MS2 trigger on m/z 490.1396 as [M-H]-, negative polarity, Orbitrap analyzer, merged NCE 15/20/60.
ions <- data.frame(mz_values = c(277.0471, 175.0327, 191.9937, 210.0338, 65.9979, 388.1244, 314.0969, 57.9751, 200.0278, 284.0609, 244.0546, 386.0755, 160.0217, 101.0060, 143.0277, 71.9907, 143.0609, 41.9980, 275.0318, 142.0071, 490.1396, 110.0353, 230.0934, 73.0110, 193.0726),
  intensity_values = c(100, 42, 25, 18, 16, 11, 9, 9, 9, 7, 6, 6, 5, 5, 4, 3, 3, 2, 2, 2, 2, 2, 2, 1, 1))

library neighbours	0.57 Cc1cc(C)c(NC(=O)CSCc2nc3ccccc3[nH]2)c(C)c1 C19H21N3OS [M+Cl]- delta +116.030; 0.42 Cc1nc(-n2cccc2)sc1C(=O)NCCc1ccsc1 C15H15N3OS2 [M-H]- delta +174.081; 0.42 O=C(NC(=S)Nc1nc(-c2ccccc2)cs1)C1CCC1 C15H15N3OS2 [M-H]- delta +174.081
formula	C25H25N5O2S2
diagnostic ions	41.9980 = cyanate
groups	amide; thioether; benzene ring; thiazole; pyrimidine
smiles	CCC(Sc1nc(=O)cc(N)n1CCc1ccccc1)C(=O)Nc1nc(-c2ccccc2)cs1
